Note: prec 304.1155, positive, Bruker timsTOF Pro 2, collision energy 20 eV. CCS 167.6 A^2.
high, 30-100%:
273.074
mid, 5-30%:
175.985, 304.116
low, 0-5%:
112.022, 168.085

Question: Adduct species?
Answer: [M+H]+
Question: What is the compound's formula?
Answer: C12H21N3O2S2
Question: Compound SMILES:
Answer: n1c(C)sc(S(=O)(=O)N2CCC(CNC)CC2)c1C
